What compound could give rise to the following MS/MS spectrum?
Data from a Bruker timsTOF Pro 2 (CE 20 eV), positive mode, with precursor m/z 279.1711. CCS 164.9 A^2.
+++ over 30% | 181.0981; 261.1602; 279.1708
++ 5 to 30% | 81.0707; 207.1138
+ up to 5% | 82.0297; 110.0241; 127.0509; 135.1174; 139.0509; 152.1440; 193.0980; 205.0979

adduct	[M+H]+
neutral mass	278.1630
precursor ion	C15H23N2O3+
fragments	261.1602 C15H21N2O2+; 207.1138 C11H15N2O2+; 193.0980 C10H13N2O2+; 181.0981 C9H13N2O2+; 152.1440 C10H18N+; 135.1174 C10H15+; 127.0509 C5H7N2O2+; 81.0707 C6H9+
neutral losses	H2O (water) to 261.1602
formula	C15H22N2O3
rdbe	6
groups	amide; morpholine
smiles	Cc1cc(C(=O)N2CC(C)(C)OC3(CCCC3)C2)on1
